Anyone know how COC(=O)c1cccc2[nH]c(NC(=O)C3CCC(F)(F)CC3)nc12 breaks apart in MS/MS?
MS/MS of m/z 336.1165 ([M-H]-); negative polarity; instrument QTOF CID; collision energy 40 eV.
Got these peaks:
<peak mz="190.063" i="100"/>
<peak mz="158.036" i="35"/>
<peak mz="115.030" i="13"/>
<peak mz="131.049" i="5"/>
<peak mz="130.041" i="2"/>
CCS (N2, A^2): 179.8
